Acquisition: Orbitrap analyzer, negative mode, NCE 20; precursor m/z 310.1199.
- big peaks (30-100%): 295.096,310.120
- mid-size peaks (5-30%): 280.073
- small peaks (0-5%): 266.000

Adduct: [M-H]-
Neutral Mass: 311.1270
Formula: C17H17N3O3
Groups: methoxy; aniline nitrogen; benzene ring; pyrimidine
Smiles: COc1cc(Nc2ncnc3ccccc23)cc(OC)c1OC
